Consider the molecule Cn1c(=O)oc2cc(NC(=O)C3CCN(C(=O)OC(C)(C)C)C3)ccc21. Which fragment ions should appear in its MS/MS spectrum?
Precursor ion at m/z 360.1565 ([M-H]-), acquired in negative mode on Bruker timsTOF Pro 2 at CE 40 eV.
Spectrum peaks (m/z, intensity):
tall	260.1037 175.0147 163.0509 148.0269
medium	245.0779
short	360.1563 174.0434
Ion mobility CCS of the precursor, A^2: 209.0
